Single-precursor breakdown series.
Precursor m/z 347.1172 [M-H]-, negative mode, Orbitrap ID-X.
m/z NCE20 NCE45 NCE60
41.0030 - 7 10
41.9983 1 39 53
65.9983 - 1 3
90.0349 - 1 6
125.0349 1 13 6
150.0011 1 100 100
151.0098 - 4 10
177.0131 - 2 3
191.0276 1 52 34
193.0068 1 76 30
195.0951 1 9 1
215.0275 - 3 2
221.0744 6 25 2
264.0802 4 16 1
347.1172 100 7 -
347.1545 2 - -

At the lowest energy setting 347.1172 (C16H19N4O3S-) is the base peak; at the highest, 150.0011 (C7H4NOS-) is.
fragments	264.0802 C12H14N3O2S-; 221.0744 C11H13N2OS-; 193.0068 C8H5N2O2S-; 191.0276 C9H7N2OS-; 150.0011 C7H4NOS-; 125.0349 C5H5N2O2-; 41.9983 CNO-
formula	C16H20N4O3S
smiles	Cc1cc(C(=O)Nc2sc3c(c2C(N)=O)CCN(C(C)C)C3)no1
